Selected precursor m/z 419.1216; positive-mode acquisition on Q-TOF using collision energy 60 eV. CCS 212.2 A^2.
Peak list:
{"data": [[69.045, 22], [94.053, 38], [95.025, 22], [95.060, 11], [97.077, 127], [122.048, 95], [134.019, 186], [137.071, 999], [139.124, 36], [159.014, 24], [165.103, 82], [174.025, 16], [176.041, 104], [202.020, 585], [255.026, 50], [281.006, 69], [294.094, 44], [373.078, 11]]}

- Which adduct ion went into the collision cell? [M+H]+
- Assigned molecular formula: C19H22N4O3S2
- Name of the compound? 1-ethyl-N-[4-(4-methanesulfonylphenyl)-1,3-thiazol-2-yl]-3-(propan-2-yl)-1H-pyrazole-5-carboxamide
- Which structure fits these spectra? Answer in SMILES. CCn1nc(C(C)C)cc1C(=O)Nc1nc(-c2ccc(S(C)(=O)=O)cc2)cs1
